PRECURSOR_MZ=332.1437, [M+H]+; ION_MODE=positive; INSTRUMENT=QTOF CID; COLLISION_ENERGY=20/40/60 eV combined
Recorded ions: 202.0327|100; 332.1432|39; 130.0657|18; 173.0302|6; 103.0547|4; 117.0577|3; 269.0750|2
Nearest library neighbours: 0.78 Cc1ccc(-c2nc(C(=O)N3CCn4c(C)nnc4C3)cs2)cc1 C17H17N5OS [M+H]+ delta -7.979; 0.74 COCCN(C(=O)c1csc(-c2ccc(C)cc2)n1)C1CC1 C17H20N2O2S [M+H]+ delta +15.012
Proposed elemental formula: C17H21N3O2S
Can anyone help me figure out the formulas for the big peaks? 202.0327 C11H8NOS+, 173.0302 C10H7NS+
What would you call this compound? (3S,4S)-4-(dimethylamino)-1-[5-(3-methylpyridin-4-yl)thiophene-2-carbonyl]pyrrolidin-3-ol
Structure, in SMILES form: Cc1cnccc1-c1ccc(C(=O)N2CC(O)C(N(C)C)C2)s1
